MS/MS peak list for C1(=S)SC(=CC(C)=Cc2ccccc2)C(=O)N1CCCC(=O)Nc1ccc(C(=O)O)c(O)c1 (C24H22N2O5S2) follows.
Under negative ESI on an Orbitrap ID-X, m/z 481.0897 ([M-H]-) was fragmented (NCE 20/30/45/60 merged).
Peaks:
57.9752:58[CNS-] 108.0451:3[C6H6NO-] 141.0706:5 148.0762:2[C9H10NO-] 176.0712:18[C10H10NO2-] 201.0372:2 220.0607:26[C11H10NO4-] 260.0196:5[C13H10NOS2-] 405.1436:4[C23H21N2O5-] 481.0877:100[C24H21N2O5S2-]
